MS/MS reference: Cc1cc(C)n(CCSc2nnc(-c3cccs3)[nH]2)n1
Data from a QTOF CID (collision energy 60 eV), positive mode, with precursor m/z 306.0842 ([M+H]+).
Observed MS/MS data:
> 30 %: [110.0069]
5–30 %: [108.9990, 123.0020, 184.0010, 210.0161]
≤ 5 %: [82.9962, 151.0330, 153.9787]
CCS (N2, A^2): 166.4
